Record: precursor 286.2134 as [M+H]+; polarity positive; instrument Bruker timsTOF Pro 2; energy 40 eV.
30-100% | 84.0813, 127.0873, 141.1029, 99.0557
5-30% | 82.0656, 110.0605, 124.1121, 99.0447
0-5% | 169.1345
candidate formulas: C14H27N3O3 (+3.1 ppm), C12H24FN7 (-5.6 ppm), C14H27F4N (-6.4 ppm), C9H25F2N7O (-9.6 ppm)
formula: C14H27N3O3
fragments: 141.1029 C7H13N2O+, 127.0873 C6H11N2O+, 84.0813 C5H10N+
smiles: CC(C)NC1CCN(C(=O)NCC2COCCO2)CC1
